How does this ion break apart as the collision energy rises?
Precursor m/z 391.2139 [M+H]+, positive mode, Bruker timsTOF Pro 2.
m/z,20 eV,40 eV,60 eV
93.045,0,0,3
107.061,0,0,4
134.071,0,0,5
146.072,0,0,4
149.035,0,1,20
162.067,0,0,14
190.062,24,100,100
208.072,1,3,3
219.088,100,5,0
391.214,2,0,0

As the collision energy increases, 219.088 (C10H11N4O2+) gives way to 190.062 (C9H8N3O2+) as the dominant ion.
Q: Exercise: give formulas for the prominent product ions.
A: 219.088 C10H11N4O2+; 190.062 C9H8N3O2+; 162.067 C8H8N3O+
Q: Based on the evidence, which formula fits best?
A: C23H26N4O2
Q: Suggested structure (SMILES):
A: Cn1cc(C(=O)N2CC3(CCCCC3)C2c2ccccc2)c(=O)c2cnn(C)c21
